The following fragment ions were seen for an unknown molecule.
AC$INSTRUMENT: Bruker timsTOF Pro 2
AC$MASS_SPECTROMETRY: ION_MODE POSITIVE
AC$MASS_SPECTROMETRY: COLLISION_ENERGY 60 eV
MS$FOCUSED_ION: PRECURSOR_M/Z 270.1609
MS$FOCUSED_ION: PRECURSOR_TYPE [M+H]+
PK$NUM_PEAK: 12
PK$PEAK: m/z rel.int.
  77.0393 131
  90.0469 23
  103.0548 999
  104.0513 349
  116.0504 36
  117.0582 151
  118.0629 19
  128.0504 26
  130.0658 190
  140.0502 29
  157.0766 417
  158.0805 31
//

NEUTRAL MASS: 269.1528
FORMULA: C16H19N3O
RDBE: 9
GROUPS: amide; benzene ring; imidazole
SMILES: c1ccccc1-c1cnc(CNC(=O)C2CCCC2)[nH]1
